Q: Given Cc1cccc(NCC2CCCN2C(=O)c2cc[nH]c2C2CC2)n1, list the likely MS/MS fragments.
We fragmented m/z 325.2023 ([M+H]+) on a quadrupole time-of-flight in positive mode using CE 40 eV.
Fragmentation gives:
# mid (5–30 %)
79.0552, 84.0817, 109.0767, 217.1342, 307.1933
# high (> 30 %)
106.0658, 134.0608, 192.1504
Ion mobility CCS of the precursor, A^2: 177.8
